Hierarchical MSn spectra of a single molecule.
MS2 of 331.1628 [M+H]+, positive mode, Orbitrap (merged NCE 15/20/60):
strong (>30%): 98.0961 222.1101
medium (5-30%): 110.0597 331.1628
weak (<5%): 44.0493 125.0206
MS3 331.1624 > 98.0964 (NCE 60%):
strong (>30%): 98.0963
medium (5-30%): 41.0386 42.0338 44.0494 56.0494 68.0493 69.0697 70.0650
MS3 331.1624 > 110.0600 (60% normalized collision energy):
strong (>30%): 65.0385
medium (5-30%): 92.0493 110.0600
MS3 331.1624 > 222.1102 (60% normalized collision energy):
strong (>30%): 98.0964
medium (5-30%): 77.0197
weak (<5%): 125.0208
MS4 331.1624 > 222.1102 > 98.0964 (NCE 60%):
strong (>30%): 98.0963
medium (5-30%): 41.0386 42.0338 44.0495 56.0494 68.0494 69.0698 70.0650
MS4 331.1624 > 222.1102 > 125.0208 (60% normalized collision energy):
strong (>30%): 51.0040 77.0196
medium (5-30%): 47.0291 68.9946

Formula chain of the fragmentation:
C16H22F3N2O2+ -(C10H10F3NO2)-> C6H12N+
C16H22F3N2O2+ -(C10H14F3NO)-> C6H8NO+
C16H22F3N2O2+ -(C6H7NO)-> C10H15F3NO+ -(C4H3F3O)-> C6H12N+
C16H22F3N2O2+ -(C6H7NO)-> C10H15F3NO+ -(C6H11N)-> C4H4F3O+
{"formula": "C16H21F3N2O2", "smiles": "Cc1cccnc1OCC1CCN(C(=O)CCC(F)(F)F)CC1"}
